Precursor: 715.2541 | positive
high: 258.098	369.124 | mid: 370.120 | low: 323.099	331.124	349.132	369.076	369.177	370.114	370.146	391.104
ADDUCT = [2M+Na]+
NEUTRAL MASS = 346.1329
FORMULA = C18H19FN2O4
INSTRUMENT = Bruker timsTOF Pro 2
COLLISION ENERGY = 40 eV
CCS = 261.0
